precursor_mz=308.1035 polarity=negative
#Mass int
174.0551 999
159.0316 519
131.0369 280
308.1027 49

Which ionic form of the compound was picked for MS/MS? [M-H]-. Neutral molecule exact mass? 309.1113. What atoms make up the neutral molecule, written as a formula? C17H15N3O3. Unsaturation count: 12. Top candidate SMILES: COc1ccc(-c2cc(CNC(=O)c3ccncc3)no2)cc1. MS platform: Orbitrap ID-X. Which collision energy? merged NCE 15/20/60.
